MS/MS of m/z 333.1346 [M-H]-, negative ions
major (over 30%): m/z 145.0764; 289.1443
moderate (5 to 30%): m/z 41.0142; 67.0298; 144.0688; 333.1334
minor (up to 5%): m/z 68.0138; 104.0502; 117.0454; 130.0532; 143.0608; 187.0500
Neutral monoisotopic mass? 334.1430
Give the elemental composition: C19H18N4O2
What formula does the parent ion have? C19H17N4O2-
What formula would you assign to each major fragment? 289.1443 C18H17N4-
Losses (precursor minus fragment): CO2 (carbon dioxide) to 289.1443
Tentative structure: Cc1cc(C)cc(Nc2nccc(Nc3ccc(C(=O)O)cc3)n2)c1
Which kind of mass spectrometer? Orbitrap ID-X, MSn scans merged into one pseudo-MS2
Energy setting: stepped or merged NCE 20/30/40/60
